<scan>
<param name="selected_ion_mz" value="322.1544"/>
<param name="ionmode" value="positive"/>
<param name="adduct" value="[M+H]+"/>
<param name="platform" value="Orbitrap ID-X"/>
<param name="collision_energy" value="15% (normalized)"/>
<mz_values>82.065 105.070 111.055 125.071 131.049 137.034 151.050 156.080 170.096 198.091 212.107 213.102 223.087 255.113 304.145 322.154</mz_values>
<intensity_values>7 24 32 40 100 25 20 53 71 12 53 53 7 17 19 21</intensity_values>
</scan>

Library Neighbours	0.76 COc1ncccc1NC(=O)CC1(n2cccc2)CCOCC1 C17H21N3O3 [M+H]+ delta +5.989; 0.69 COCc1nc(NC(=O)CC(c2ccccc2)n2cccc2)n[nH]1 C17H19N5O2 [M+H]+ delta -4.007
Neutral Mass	321.1477
Candidate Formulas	C11H23N5O4S (+0.2 ppm), C11H20F5N3O2 (-1.4 ppm), C19H19N3O2 (-1.9 ppm), C14H19F4N3O (+2.2 ppm), C10H21FN7O2P (-2.2 ppm); 18 CHNOPSFCl formulas within 5 ppm
Formula	C19H19N3O2
Rdbe	12
Smiles	COc1ncccc1NC(=O)CC(c1ccccc1)n1cccc1
Name	N-(2-methoxypyridin-3-yl)-3-phenyl-3-(1H-pyrrol-1-yl)propanamide
